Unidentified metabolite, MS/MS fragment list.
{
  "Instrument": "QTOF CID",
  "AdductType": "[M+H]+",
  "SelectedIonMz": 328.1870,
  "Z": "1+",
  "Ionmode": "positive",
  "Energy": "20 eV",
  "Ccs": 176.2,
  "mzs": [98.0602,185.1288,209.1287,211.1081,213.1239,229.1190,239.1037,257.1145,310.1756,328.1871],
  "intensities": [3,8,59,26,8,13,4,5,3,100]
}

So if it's [M+H]+, the molecule itself is 328.1870 - 1.0073 = 327.1797 Da.
29 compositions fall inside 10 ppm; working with C15H25N3O5 (+0.9 ppm; RDBE 5).
Key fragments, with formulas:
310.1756 C15H24N3O4+, loss of water (H2O)
257.1145 C11H17N2O5+, loss of pyrrolidine (C4H9N)
239.1037 C11H15N2O4+, loss of C4H11NO
229.1190 C10H17N2O4+, loss of C5H9NO
213.1239 C10H17N2O3+, loss of C5H9NO2
211.1081 C10H15N2O3+, loss of C5H11NO2
209.1287 C11H17N2O2+, loss of C4H9NO3
185.1288 C9H17N2O2+, loss of C6H9NO3
98.0602 C5H8NO+, loss of C10H18N2O4
Structure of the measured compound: 2-hydroxy-2-methyl-3-{[1-(pyrrolidine-1-carbonyl)piperidin-3-yl]formamido}propanoic acid, C15H25N3O5, CC(O)(CNC(=O)C1CCCN(C(=O)N2CCCC2)C1)C(=O)O.
